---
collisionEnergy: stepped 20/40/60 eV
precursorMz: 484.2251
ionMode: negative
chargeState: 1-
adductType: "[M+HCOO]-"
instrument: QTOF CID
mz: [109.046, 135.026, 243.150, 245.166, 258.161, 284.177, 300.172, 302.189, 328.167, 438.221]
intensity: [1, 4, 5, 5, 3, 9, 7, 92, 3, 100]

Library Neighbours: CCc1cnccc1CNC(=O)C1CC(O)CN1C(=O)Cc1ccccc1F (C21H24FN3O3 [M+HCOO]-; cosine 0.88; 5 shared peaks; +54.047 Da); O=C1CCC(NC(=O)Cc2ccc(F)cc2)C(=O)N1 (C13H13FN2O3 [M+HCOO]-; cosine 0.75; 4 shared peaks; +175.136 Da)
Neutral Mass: 439.2271
Formula: C25H30FN3O3
Neutral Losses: CH2O2 (formic acid from the adduct) to 438.221
Smiles: CC1CC(NC(=O)C2CC(O)CN2C(=O)Cc2ccccc2F)CN1Cc1ccccc1
